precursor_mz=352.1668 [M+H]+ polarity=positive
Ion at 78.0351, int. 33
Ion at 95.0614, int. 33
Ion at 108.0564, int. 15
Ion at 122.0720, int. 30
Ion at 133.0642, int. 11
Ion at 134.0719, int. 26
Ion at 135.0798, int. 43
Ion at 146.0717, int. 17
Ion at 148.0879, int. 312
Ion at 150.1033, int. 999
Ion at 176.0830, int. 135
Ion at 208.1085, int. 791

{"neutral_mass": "351.1583", "formula": "C20H21N3O3", "name": "methyl 3-[1-(naphthalen-2-yloxy)ethyl]-5H,6H,7H,8H-[1,2,4]triazolo[4,3-a]pyridine-6-carboxylate", "smiles": "COC(=O)C1CCc2nnc(C(C)Oc3ccc4ccccc4c3)n2C1", "instrument": "Bruker timsTOF Pro 2", "collision_energy": "60 eV", "ccs": "184.8"}
